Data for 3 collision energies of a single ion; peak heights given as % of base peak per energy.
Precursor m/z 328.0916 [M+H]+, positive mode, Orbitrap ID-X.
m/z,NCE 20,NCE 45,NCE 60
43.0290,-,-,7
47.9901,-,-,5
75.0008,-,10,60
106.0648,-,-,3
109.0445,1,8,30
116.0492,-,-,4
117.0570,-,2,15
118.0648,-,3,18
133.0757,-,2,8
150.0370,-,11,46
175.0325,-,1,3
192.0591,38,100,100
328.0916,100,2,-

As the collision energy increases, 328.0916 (C17H15FN3OS+) gives way to 192.0591 (C9H10N3S+) as the dominant ion.
{"fragments": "192.0591 C9H10N3S+, 118.0648 C8H8N+, 117.0570 C8H7N+, 109.0445 C7H6F+", "formula": "C17H14FN3OS", "smiles": "n1nc(-c2ccccc2C)sc1NC(=O)Cc1ccc(F)cc1", "name": "2-(4-fluorophenyl)-N-[5-(2-methylphenyl)-1,3,4-thiadiazol-2-yl]acetamide"}
